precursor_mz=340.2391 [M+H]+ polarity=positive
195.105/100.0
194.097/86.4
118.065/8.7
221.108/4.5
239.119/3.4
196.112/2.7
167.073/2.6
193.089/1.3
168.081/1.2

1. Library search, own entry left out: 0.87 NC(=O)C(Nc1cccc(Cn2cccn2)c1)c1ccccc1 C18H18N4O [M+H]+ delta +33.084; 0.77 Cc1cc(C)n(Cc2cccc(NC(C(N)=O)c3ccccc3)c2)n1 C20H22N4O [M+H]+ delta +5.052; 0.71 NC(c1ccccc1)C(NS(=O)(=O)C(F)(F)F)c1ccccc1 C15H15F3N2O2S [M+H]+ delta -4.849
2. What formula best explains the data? C21H29N3O
3. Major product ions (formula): 239.119 C15H15N2O+, 221.108 C15H13N2+, 195.105 C14H13N+, 194.097 C14H12N+, 118.065 C8H8N+
4. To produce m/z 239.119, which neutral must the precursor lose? C6H15N
5. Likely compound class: Pyridines and derivatives / Pheniramines
6. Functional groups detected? amide; tertiary amine; benzene ring; pyridine
7. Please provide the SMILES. CC(C)N(CCC(C(N)=O)(c1ccccc1)c1ccccn1)C(C)C
8. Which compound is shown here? disopyramide
9. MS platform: Orbitrap ID-X
10. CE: NCE 60
